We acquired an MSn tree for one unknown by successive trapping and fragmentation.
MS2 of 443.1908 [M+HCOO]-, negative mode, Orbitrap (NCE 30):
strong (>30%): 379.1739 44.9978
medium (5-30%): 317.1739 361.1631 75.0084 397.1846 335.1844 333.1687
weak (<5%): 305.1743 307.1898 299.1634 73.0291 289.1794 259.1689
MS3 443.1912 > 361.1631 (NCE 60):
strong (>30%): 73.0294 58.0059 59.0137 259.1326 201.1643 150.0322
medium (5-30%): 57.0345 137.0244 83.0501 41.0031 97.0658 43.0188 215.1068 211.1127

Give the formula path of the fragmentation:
C21H31O10- -(CH6O4)-> C20H25O6-
1. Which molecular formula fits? C20H30O8
2. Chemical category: Prenol lipids / Terpene lactones
3. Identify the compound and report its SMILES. CC1=C2CC3OC(=O)C(O)C4(O)C(C)C(O)C(O)C(C2(C)C(O)C(O)C1)C34C
